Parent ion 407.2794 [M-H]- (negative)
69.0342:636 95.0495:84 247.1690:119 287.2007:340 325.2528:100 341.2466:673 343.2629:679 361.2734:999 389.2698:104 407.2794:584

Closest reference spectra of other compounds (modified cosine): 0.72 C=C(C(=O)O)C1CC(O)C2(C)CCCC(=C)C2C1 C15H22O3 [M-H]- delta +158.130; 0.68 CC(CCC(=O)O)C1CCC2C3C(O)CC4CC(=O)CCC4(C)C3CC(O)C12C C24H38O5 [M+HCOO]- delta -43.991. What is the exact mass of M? 408.2876. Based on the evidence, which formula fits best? C24H40O5. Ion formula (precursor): C24H39O5-. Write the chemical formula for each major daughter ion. 361.2734 C23H37O3-; 343.2629 C23H35O2-; 341.2466 C23H33O2-; 287.2007 C19H27O2-; 69.0342 C4H5O-. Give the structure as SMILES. CC(CCC(=O)O)C1CCC2C3C(O)CC4CC(O)CCC4(C)C3CC(O)C12C. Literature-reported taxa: Homo sapiens, Caenorhabditis elegans. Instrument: Orbitrap ID-X. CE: 60% (normalized).
